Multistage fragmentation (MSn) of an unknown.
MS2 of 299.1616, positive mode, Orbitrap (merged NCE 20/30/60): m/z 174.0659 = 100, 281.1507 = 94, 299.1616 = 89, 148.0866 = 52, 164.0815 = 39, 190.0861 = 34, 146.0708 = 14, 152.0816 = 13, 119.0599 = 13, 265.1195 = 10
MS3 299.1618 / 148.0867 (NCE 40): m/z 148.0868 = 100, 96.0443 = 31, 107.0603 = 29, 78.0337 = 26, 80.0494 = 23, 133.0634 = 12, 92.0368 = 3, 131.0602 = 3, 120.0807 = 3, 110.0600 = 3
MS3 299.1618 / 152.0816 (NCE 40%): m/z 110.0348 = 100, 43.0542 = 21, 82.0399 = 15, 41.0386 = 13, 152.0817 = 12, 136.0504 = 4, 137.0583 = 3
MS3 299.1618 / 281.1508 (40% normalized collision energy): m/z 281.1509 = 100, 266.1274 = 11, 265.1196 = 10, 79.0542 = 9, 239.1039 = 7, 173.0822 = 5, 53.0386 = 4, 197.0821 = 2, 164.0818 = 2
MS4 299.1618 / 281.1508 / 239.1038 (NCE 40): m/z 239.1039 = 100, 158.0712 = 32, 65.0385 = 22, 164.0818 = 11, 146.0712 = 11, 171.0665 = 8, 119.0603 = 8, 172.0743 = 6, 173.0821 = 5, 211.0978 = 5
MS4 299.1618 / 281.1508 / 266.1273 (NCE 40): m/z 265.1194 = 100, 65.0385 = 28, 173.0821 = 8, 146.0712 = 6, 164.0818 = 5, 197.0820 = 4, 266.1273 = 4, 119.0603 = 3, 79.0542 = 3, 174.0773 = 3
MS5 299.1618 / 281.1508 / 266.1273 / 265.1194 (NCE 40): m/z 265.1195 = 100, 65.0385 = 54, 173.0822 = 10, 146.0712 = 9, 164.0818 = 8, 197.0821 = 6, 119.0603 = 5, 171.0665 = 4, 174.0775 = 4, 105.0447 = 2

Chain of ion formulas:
C15H19N6O+, minus C7H9N3O gives C8H10N3+
C15H19N6O+, minus C8H9N3 gives C7H10N3O+
C15H19N6O+, minus H2O gives C15H17N6+, minus C3H6 gives C12H11N6+
C15H19N6O+, minus H2O gives C15H17N6+, minus CH3 gives C14H14N6+, minus H gives C14H13N6+
Adduct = [M+H]+
Formula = C15H18N6O
Smiles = c12cc(C(=O)Nc3cc(C(C)C)[nH]n3)cnc1n(C)nc2C
